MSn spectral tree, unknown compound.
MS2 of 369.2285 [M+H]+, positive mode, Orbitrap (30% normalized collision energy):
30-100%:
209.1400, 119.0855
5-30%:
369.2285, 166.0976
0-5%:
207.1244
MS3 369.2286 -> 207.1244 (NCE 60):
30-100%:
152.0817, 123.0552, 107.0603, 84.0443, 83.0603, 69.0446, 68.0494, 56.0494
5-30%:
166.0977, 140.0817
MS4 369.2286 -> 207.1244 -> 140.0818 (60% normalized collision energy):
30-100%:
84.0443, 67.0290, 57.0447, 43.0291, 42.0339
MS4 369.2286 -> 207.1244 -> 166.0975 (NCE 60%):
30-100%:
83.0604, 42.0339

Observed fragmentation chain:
C21H29N4O2+ -(C11H14O)-> C10H15N4O+ -(C4H5N)-> C6H10N3O+
C21H29N4O2+ -(C11H14O)-> C10H15N4O+ -(C2H3N)-> C8H12N3O+
1. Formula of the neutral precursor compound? C21H28N4O2
2. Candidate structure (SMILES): C(C(=O)N1CCN(c2nc(C)cc(OC)n2)CC1)C(C)(C)c1ccccc1
